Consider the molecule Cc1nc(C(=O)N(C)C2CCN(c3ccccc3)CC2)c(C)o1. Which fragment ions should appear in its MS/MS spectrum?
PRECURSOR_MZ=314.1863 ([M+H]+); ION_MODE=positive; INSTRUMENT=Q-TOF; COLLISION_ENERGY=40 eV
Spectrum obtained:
strong (>30%): 132.0812 [C9H10N+] 160.1127 [C11H14N+]
medium (5-30%): 104.0499 [C7H6N+] 106.0656 [C7H8N+] 118.0654 [C8H8N+] 145.0888 [C10H11N+] 158.0974 [C11H12N+]
weak (<5%): 77.0388 [C6H5+] 124.0398 [C6H6NO2+] 130.0656 [C9H8N+]
